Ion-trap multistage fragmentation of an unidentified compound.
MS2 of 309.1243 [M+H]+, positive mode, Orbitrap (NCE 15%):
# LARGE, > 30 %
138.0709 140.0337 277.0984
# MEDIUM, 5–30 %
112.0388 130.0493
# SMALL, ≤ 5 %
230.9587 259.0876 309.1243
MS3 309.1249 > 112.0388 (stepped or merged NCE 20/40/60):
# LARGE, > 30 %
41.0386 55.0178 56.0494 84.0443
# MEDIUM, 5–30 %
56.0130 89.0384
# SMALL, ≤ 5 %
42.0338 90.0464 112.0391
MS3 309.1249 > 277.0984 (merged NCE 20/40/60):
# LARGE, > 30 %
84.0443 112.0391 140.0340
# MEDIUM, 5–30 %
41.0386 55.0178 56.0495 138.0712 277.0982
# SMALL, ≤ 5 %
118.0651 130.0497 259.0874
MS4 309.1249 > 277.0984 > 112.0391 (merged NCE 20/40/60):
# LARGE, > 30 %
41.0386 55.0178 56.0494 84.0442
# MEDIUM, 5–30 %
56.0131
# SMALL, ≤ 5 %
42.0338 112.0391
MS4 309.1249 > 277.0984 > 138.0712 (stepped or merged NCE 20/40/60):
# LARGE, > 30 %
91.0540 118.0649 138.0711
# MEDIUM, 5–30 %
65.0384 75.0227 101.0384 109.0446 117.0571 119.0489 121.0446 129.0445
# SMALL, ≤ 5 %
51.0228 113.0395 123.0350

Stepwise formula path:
C15H18FN2O4+ -(C10H12FNO2)-> C5H6NO2+
C15H18FN2O4+ -(CH4O)-> C14H14FN2O3+ -(C9H8FNO)-> C5H6NO2+
C15H18FN2O4+ -(CH4O)-> C14H14FN2O3+ -(C6H5NO3)-> C8H9FN+
Q: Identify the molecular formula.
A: C15H17FN2O4
Q: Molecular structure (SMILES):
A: COC(CNC(=O)CN1C(=O)CCC1=O)c1cccc(F)c1
